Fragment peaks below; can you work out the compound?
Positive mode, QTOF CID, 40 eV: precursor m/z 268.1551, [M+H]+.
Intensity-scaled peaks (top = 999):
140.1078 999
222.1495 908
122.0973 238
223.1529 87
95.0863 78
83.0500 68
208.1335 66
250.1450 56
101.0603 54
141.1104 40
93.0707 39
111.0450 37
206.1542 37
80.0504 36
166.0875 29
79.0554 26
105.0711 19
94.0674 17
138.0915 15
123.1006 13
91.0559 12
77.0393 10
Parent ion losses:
CH2O2 (formic acid (or H2O + CO)) to 222.1495
Give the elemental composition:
C14H21NO4
SMILES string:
O=C(O)CCCCC(=O)N1CC2C3CCC(O3)C2C1
